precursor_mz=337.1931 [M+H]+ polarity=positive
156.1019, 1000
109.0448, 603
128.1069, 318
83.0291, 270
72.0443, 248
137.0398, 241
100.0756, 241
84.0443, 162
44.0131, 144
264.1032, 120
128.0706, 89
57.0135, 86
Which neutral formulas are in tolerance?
C13H29ClN6S (-1.4 ppm), C18H25FN2O3 (+2.7 ppm), C15H30Cl2N4 (+3.2 ppm), C10H24N8O5 (-3.4 ppm); 15 CHNOPSFCl formulas within 5 ppm
Which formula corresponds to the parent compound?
C18H25FN2O3
Structurally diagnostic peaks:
109.0448 = fluorobenzyl
What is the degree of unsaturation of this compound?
7
Can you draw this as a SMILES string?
CCN(CC)C(=O)CCC(=O)N1CCC(Oc2cccc(F)c2)C1
MS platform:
Orbitrap ID-X, MSn scans merged into one pseudo-MS2
Energy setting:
merged NCE 15/20/30/40/60
